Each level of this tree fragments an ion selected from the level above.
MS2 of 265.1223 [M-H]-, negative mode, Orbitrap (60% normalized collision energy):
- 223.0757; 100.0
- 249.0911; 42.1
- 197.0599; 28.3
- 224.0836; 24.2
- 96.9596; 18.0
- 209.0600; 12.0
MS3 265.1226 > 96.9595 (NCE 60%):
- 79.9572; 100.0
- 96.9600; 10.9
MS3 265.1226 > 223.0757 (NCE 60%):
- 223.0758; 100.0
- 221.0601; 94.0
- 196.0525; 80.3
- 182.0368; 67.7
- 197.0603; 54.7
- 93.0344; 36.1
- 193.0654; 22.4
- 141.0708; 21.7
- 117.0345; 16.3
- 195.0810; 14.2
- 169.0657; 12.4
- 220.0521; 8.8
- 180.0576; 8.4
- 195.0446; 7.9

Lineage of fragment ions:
C18H17O2- -(C3H6)-> C15H11O2-
Provide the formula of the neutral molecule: C18H18O2
Which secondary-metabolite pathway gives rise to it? Shikimates and Phenylpropanoids; Lignans; Neolignans
Can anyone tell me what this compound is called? Honokiol
Molecular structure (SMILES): C=CCc1ccc(O)c(-c2ccc(O)c(CC=C)c2)c1
Give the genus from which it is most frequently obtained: Magnolia
